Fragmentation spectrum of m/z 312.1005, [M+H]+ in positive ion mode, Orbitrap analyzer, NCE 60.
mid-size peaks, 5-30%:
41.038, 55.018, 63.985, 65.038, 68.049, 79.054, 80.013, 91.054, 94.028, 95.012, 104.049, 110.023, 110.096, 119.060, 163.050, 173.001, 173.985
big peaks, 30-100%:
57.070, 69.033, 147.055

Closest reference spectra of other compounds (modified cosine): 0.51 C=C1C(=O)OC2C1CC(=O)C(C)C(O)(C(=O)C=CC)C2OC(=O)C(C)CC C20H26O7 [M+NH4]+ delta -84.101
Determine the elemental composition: C13H17N3O4S
Groups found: sulfonamide, furan
Proposed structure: CC(C)CNS(=O)(=O)c1ccc(-c2nnc(C3CC3)o2)o1
Name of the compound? 5-(5-CYCLOPROPYL-1,3,4-OXADIAZOL-2-YL)-N-(2-METHYLPROPYL)FURAN-2-SULFONAMIDE
